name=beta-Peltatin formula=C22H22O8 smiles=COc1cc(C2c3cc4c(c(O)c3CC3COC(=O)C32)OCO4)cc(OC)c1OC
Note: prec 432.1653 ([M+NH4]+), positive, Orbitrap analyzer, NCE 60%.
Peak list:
M/Z	Abundance (%)	label
203.071	7.6	C12H11O3+
201.055	13.8	C12H9O3+
189.055	50.4	C11H9O3+
175.039	6.3	C10H7O3+
173.060	43.0	C11H9O2+
171.044	4.8	C11H7O2+
161.060	5.6	C10H9O2+
159.044	16.1	C10H7O2+
145.065	100.0	C10H9O+
143.049	3.7	C10H7O+
131.049	22.9	C9H7O+
129.070	3.5
117.070	18.3
115.054	8.4	C9H7+
105.070	12.7	C8H9+
